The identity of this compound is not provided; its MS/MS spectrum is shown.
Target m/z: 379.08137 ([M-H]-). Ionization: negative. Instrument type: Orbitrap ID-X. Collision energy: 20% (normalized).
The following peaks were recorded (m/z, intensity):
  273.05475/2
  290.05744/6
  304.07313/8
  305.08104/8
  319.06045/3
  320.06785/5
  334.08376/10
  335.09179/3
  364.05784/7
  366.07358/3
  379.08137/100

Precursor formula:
C21H15O7-
Assign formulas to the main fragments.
364.05784 C20H12O7-; 334.08376 C20H14O5-; 305.08104 C19H13O4-; 304.07313 C19H12O4-; 290.05744 C18H10O4-
Detected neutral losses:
CH3 (a methyl radical) to 364.05784
Which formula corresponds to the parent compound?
C21H16O7
Is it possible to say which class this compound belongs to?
Lignans, neolignans and related compounds > Arylnaphthalene lignans
Which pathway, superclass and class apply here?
Shikimates and Phenylpropanoids; Lignans
Present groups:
lactone, phenol, methoxy, benzene ring
Q: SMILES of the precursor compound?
COc1cc2c(O)c3c(c(-c4ccc5c(c4)OCO5)c2cc1OC)C(=O)OC3
Molecule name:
Diphyllin
